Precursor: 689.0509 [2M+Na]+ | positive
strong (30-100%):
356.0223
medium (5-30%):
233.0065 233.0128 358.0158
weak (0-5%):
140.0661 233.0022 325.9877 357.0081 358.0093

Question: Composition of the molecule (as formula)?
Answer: C13H13F2NO3S2
Question: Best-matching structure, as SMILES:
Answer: COCCS(=O)(=O)Cc1nc(-c2c(F)cccc2F)cs1
Question: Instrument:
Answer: Bruker timsTOF Pro 2
Question: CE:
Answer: 60 eV
Question: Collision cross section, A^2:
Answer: 232.3
